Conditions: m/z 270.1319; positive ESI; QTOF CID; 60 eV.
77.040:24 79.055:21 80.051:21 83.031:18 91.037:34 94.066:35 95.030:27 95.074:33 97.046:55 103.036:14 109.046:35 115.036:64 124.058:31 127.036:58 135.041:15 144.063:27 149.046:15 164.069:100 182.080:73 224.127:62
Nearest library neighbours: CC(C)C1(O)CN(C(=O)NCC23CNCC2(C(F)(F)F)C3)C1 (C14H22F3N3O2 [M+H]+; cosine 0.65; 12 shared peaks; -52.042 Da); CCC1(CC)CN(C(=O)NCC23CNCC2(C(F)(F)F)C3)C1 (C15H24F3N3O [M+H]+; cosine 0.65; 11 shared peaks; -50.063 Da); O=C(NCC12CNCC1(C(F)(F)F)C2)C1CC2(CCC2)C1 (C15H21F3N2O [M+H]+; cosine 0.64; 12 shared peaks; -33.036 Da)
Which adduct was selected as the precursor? [M+H]+
What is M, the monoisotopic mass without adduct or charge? 269.1239
Possible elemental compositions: C7H20N5O4P (-2.5 ppm), C11H18F3NO3 (+2.8 ppm), C11H21F2NO2S (-5.5 ppm), C14H17F2NO2 (+7.0 ppm); 14 CHNOPSFCl formulas within 10 ppm
Deduce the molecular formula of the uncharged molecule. C11H18F3NO3
What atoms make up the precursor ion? C11H19F3NO3+
Inferred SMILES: CC(C)(O)C(=O)N1CCCC(O)(C(F)(F)F)CC1
Name: 2-hydroxy-1-[4-hydroxy-4-(trifluoromethyl)azepan-1-yl]-2-methylpropan-1-one
